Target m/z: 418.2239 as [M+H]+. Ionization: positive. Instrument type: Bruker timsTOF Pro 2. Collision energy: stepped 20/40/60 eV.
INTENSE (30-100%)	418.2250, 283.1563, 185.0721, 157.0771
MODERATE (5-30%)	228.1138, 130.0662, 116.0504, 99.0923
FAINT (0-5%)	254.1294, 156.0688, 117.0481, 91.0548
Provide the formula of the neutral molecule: C24H27N5O2. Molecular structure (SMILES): Cc1ccn(-c2cccc(C(=O)N3CCN(CC(=O)NCc4ccccc4)CC3)c2)n1.
